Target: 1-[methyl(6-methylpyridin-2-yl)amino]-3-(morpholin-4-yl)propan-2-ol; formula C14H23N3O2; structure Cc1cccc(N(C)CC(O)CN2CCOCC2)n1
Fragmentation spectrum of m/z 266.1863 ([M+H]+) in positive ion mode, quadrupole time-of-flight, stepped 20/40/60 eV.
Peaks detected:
over 30%:
100.076 [C5H10NO+]	135.092 [C8H11N2+]	179.119 [C10H15N2O+]	266.187 [C14H24N3O2+]
5 to 30%:
92.050 [C6H6N+]	94.066 [C6H8N+]	144.103 [C7H14NO2+]	147.092 [C9H11N2+]	149.108 [C9H13N2+]	157.134 [C8H17N2O+]	161.108 [C10H13N2+]	248.176 [C14H22N3O+]
up to 5%:
65.039 [C5H5+]	70.065 [C4H8N+]	107.074 [C7H9N+]	121.077 [C7H9N2+]
CCS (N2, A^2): 163.2
